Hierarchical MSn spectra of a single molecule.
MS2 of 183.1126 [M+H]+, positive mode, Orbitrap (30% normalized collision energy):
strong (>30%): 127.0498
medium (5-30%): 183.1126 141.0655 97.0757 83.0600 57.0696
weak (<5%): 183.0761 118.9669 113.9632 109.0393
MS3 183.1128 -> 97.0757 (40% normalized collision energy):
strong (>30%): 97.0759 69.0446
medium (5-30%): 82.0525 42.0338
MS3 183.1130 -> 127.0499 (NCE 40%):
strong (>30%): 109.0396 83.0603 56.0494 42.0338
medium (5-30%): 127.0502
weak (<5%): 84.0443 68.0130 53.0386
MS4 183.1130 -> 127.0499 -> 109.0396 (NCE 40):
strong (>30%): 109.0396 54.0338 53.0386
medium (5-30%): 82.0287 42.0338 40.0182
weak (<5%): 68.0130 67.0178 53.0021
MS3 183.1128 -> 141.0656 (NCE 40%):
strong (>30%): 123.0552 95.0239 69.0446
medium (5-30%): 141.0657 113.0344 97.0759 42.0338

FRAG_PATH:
C9H15N2O2+ -(C4H8)-> C5H7N2O2+ -(H2O)-> C5H5N2O+
C9H15N2O2+ -(C3H6)-> C6H9N2O2+
1. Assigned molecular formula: C9H14N2O2
2. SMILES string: Cc1nn(C(C)(C)C)cc1C(=O)O
